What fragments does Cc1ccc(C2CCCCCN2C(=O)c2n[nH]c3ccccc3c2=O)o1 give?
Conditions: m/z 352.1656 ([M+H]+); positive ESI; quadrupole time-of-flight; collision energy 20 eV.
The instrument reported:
W [<5%] at m/z 84.0818 [C5H10N+], 119.0867 [C9H11+], 121.1019 [C9H13+], 145.1021 [C11H13+], 242.0933 [C13H12N3O2+], 310.1558 [C18H20N3O2+].
M [5-30%] at m/z 95.0499 [C6H7O+], 173.0353 [C9H5N2O2+], 180.1392 [C11H18NO+], 202.0620 [C10H8N3O2+], 256.1087 [C14H14N3O2+], 270.1243 [C15H16N3O2+], 334.1555 [C20H20N3O2+].
S [>30%] at m/z 163.1126 [C11H15O+], 190.0620 [C9H8N3O2+], 352.1662 [C20H22N3O3+].
Ion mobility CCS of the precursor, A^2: 177.8
